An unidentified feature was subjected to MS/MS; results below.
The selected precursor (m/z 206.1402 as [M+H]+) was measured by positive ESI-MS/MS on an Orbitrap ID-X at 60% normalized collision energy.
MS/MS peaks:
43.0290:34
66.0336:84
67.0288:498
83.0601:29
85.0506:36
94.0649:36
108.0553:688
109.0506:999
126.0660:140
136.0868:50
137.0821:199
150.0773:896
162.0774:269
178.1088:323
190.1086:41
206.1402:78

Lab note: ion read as [M+H]+, so M = 206.1402 - 1.0073 = 205.1329 Da.
A 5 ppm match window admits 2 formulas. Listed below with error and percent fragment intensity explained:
C10H15N5 +0.9 ppm, 97%
C7H16FN5O -4.7 ppm, 2%
In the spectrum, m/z 190.1086 is attributed to C9H12N5+ from C10H15N5, which C7H16FN5O cannot reproduce.
Chosen: C10H15N5. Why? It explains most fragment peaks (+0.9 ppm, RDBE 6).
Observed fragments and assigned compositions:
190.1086 C9H12N5+, loss of CH4
178.1088 C8H12N5+, loss of ethylene (C2H4)
162.0774 C7H8N5+, loss of C3H8
150.0773 C6H8N5+, loss of C4H8
Annotation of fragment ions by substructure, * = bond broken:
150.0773 *N(*)c1cc(C)nc2ncnn12
Identified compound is trapidil; C10H15N5; CCN(CC)c1cc(C)nc2ncnn12
